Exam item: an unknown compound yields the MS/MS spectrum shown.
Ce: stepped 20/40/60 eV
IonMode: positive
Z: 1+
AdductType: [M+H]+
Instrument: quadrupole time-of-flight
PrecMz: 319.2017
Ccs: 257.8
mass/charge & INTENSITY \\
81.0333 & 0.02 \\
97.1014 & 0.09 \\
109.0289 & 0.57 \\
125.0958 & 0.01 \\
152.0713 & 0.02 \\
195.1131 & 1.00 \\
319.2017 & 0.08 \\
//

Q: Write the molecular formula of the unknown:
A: C18H26N2O3
Q: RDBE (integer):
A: 7
Q: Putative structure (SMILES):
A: Cc1cc(C(=O)N2CCN(C(=O)CC3CCCCC3)CC2)co1
Q: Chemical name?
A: 2-cyclohexyl-1-[4-(5-methylfuran-3-carbonyl)piperazin-1-yl]ethan-1-one
